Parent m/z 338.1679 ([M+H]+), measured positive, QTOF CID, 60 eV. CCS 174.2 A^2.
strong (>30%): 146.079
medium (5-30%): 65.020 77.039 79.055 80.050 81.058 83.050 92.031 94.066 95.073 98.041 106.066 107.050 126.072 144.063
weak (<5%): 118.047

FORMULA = C17H21F2N3O2
SMILES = C(F)(F)CN1CCC(Cc2nc(-c3cccc(OC)c3)no2)CC1
NAME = 1-(2,2-difluoroethyl)-4-{[3-(3-methoxyphenyl)-1,2,4-oxadiazol-5-yl]methyl}piperidine
